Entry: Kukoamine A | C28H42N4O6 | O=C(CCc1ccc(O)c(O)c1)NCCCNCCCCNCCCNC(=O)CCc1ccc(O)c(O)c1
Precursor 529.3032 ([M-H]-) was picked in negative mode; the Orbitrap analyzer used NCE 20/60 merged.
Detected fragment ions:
- 58.0292 <35> [C2H4NO-]
- 93.0340 <4> [C6H5O-]
- 108.0212 <3>
- 109.0288 <15> [C6H5O2-]
- 115.0870 <16> [C5H11N2O-]
- 121.0288 <94> [C7H5O2-]
- 127.0870 <3> [C6H11N2O-]
- 137.0600 <14> [C8H9O2-]
- 163.0392 <14> [C9H7O3-]
- 198.1600 <5> [C10H20N3O-]
- 226.1911 <4> [C12H24N3O-]
- 243.2180 <36> [C12H27N4O-]
- 285.2284 <23> [C14H29N4O2-]
- 365.2547 <100> [C19H33N4O3-]
- 407.2655 <27> [C21H35N4O4-]
- 529.3030 <56>
